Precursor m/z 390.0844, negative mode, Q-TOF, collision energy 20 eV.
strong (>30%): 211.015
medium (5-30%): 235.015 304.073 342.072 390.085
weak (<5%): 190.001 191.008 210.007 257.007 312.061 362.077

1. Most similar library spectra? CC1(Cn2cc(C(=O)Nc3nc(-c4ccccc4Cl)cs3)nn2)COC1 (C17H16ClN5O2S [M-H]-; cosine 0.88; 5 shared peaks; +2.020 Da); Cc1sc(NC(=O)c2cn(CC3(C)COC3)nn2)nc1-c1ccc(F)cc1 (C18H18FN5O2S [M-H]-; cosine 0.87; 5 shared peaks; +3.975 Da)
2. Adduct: [M-H]-
3. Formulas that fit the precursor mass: C10H20F6N3O2PS (-0.3 ppm), C17H15F2N5O2S (+0.6 ppm), C20H9N9O (-3.4 ppm), C10H19ClF5N3O5 (-4.3 ppm), C13H16F6N3O2P (+8.3 ppm); 159 CHNOPSFCl formulas within 10 ppm
4. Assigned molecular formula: C17H15F2N5O2S
5. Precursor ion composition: C17H14F2N5O2S-
6. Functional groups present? amide; benzene ring; thiazole; aryl fluoride
7. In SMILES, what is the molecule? c1(-c2cc(F)ccc2F)csc(NC(=O)c2cn(CC3(C)COC3)nn2)n1
